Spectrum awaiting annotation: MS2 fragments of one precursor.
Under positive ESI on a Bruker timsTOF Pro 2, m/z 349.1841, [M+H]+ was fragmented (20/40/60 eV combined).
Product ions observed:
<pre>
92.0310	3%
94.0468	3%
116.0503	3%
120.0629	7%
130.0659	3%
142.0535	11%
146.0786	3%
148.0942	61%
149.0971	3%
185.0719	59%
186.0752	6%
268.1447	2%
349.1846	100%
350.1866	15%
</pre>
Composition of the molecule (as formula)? C18H22F2N4O. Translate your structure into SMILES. Cc1cc(C(=O)NC2CCN(CC(F)F)CC2)nn1-c1ccccc1. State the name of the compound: N-[1-(2,2-difluoroethyl)piperidin-4-yl]-5-methyl-1-phenyl-1H-pyrazole-3-carboxamide.
